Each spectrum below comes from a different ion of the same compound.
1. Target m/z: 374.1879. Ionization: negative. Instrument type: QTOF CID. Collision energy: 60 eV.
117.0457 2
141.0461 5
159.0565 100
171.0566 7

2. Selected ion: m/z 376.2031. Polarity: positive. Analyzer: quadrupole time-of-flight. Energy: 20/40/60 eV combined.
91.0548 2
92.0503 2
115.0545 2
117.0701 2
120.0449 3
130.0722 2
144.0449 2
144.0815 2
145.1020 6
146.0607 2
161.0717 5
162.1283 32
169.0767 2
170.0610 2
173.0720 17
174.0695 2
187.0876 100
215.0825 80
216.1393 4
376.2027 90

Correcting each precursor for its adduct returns 375.1952 from 374.1879 as [M-H]-; 375.1958 from 376.2031 as [M+H]+.
- Which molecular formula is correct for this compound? C23H25N3O2
- Label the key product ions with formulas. from the [M+H]+ precursor, 215.0825 C12H11N2O2+; 187.0876 C11H11N2O+; 173.0720 C10H9N2O+; 162.1283 C11H16N+; 145.1020 C11H13+
- 2D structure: CCC1Cc2ccccc2CN1C(=O)CCCc1nc2ccccc2c(=O)[nH]1
